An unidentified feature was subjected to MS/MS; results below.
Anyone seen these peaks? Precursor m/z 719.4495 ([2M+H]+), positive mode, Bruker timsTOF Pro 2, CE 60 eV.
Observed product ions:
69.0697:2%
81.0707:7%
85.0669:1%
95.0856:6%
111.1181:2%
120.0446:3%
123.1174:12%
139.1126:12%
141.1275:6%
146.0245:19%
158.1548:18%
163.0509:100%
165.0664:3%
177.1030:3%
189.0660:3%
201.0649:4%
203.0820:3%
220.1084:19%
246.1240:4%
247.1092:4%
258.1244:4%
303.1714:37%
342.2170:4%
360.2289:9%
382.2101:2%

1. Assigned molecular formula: C20H29N3O3
2. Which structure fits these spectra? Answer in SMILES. CC(C)CC1CC(NC(=O)Nc2cccc(C(=O)NC3CC3)c2)CCO1
